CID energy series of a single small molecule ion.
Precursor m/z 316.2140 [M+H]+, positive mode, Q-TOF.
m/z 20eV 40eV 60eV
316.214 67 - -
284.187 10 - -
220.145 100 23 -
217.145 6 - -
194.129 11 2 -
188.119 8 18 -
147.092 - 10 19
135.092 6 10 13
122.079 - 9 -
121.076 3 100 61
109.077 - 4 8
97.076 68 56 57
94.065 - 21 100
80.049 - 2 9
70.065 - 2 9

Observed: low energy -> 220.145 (C12H18N3O+) base peak; high energy -> 94.065 (C6H8N+) base peak.
fragments: 284.187 C16H22N5+, 220.145 C12H18N3O+, 194.129 C10H16N3O+, 188.119 C11H14N3+, 147.092 C9H11N2+, 135.092 C8H11N2+, 121.076 C7H9N2+, 97.076 C5H9N2+
formula: C17H25N5O
smiles: CCc1ncc(CN2CC(OC)CC2c2nc(C)c(C)[nH]2)cn1
name: 5-{[(2S,4R)-2-(4,5-dimethyl-1H-imidazol-2-yl)-4-methoxypyrrolidin-1-yl]methyl}-2-ethylpyrimidine
